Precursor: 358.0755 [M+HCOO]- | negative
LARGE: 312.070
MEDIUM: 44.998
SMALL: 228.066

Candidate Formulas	C17H15NO3S (+0.1 ppm), C10H15N7OS2 (-2.1 ppm), C12H18F3NOS2 (-2.9 ppm), C10H18ClFN3O3P (+4.7 ppm); 27 CHNOPSFCl formulas within 5 ppm
Formula	C17H15NO3S
Fragments	312.070 C17H14NO3S-, 228.066 C13H10NO3-
Neutral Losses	CH2O2 (formic acid from the adduct) to 312.070
Smiles	O=C(NCC(O)c1ccc(-c2ccco2)cc1)c1cccs1
Name	N-{2-[4-(furan-2-yl)phenyl]-2-hydroxyethyl}thiophene-2-carboxamide
Instrument	Orbitrap ID-X
Collision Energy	NCE 15%
